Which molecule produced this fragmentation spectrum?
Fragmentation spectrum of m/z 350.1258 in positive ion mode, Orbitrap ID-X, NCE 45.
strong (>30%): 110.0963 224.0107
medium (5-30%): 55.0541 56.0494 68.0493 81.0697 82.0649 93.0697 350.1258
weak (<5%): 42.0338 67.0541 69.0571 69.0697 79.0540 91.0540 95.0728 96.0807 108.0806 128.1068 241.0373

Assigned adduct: [M+H]+. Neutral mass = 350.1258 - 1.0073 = 349.1185 Da.
Taking C17H20ClN3O3 from the 40 candidates at 5 ppm (-2.3 ppm error, RDBE 9).
Fragment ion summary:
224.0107 C10H7ClNO3+, loss of C7H14N2
110.0963 C7H12N+, loss of C10H9ClN2O3
108.0806 C7H10N+, loss of C10H11ClN2O3
93.0697 C7H9+, loss of C10H12ClN3O3
82.0649 C5H8N+, loss of C12H13ClN2O3
81.0697 C6H9+, loss of C11H12ClN3O3
68.0493 C4H6N+, loss of C13H15ClN2O3
56.0494 C3H6N+, loss of C14H15ClN2O3
55.0541 C4H7+, loss of C13H14ClN3O3
Substructures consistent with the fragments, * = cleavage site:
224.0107 *C(=O)c1cc(Cl)cc2c1OCC(=O)N2C
110.0963 *C1CN2CCC1CC2
108.0806 *C1CN2CCC1CC2
82.0649 *C1CCN(*)CC1
Record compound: Azasetron [C17H20ClN3O3] CN1C(=O)COc2c(C(=O)NC3CN4CCC3CC4)cc(Cl)cc21
This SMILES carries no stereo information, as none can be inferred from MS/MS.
